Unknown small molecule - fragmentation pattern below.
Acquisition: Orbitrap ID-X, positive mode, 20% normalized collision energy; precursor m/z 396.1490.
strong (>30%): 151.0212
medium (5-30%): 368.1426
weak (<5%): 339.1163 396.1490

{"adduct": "[M+H]+", "neutral_mass": "395.1416", "precursor_ion": "C20H22N5O2S+", "fragments": "151.0212 C8H7OS+", "formula": "C20H21N5O2S", "rdbe": "13", "groups": "amide; aniline nitrogen; thioether; benzene ring; piperazine", "smiles": "CSc1ccccc1C(=O)N1CCN(c2ccc3nnn(C)c(=O)c3c2)CC1"}
